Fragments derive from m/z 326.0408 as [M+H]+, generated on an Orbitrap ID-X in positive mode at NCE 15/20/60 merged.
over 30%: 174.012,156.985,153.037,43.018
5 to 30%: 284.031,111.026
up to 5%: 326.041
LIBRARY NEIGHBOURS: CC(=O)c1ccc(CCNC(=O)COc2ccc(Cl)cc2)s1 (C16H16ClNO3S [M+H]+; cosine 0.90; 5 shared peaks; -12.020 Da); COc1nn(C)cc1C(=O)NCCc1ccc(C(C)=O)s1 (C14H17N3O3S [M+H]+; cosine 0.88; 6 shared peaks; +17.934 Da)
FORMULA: C15H13ClFNO2S
FRAGMENTS: 174.012 C7H6ClFNO+; 153.037 C8H9OS+; 43.018 C2H3O+
GROUPS: amide; ketone; benzene ring; thiophene; aryl fluoride; aryl chloride
SMILES: CC(=O)c1ccc(CCNC(=O)c2c(F)cccc2Cl)s1
